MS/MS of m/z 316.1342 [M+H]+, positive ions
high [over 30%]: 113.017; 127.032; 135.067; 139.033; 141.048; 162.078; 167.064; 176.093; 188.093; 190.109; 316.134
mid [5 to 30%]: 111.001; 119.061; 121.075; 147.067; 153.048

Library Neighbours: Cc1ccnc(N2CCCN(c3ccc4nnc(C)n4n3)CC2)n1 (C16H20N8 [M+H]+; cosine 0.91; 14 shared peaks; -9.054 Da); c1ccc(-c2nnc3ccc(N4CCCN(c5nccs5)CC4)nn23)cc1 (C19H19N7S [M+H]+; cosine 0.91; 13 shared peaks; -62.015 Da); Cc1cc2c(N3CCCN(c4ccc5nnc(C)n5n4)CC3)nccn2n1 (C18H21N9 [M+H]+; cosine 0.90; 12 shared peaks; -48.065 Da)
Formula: C14H17N7S
Precursor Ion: C14H18N7S+
Fragments: 190.109 C9H12N5+, 188.093 C9H10N5+, 167.064 C8H11N2S+, 162.078 C7H8N5+, 135.067 C6H7N4+
Smiles: Cc1nnc2ccc(N3CCCN(c4nccs4)CC3)nn12
Instrument: Bruker timsTOF Pro 2
Collision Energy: 40 eV
Ccs: 164.5
